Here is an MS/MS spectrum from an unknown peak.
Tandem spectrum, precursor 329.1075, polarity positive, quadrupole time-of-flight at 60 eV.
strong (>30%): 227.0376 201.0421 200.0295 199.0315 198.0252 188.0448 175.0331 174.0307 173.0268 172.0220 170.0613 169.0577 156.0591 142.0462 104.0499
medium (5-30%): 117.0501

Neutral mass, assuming [M+H]+: 329.1075 - 1.0073 = 328.1002 Da.
At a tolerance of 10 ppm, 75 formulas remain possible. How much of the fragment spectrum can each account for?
C11H11F3N8O -1.7 ppm, 76%
C16H16N4O2S +2.5 ppm, 90%
C11H17ClN8S +5.1 ppm, 77%
C8H12F4N8O2 -5.2 ppm, 73%
We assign C16H16N4O2S, which fits the MS/MS peaks best (+2.5 ppm; RDBE = 11).
Formulas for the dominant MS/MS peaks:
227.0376 C11H7N4S+, loss of C5H10O2
188.0448 C9H6N3O2+, loss of C7H11NS
Note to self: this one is CCC(C)n1ncc2c(C(=O)O)cc(C=Cc3nccs3)nc21, C16H16N4O2S.
